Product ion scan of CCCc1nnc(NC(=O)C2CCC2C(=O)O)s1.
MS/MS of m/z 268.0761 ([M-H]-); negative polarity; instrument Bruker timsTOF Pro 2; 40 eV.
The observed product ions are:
ProductMz & Int. & annotation \\
125.0243 & 1.000 & C6H5O3- \\
123.0559 & 0.567 &  \\
95.0254 & 0.561 &  \\
167.0460 & 0.540 &  \\
149.0362 & 0.461 &  \\
81.0349 & 0.458 & C5H5O- \\
142.0439 & 0.407 & C5H8N3S- \\
121.0401 & 0.150 &  \\
Collision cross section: 162.9
